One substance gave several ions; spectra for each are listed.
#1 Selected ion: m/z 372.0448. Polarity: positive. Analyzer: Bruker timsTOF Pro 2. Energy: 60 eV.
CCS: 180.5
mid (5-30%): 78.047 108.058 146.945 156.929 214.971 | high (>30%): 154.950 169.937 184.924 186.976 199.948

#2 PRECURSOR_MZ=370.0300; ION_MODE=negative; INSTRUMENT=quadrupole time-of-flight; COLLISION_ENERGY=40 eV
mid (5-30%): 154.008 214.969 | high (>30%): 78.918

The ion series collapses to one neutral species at 371.0375 from 372.0448 as [M+H]+, 371.0373 from 370.0300 as [M-H]-.
Q: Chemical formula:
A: C15H18BrNO5
Q: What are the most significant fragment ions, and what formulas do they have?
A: from the [M+H]+ precursor, 199.948 C7H5BrO2+, 186.976 C7H8BrO+, 169.937 C6H3BrO+, 154.950 C6H4Br+, 108.058 C7H8O+
Q: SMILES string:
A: COc1cc(C(=O)N2CCC(C(=O)O)CC2)cc(OC)c1Br
